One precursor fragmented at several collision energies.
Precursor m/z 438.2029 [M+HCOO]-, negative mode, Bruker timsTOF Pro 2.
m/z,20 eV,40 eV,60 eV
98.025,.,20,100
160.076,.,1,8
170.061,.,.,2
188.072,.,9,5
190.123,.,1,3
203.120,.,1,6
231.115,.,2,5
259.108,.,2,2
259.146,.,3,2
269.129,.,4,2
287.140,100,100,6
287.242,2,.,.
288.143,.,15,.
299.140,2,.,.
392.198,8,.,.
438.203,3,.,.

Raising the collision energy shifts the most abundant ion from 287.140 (C16H19N2O3-) to 98.025 (C4H4NO2-).
Formula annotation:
C23H27N3O3
Inferred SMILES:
O=C(NCc1cccc(C(=O)NC(C)CC)c1)C1CC(=O)N(c2ccccc2)C1
What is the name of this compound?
N-({3-[(butan-2-yl)carbamoyl]phenyl}methyl)-5-oxo-1-phenylpyrrolidine-3-carboxamide
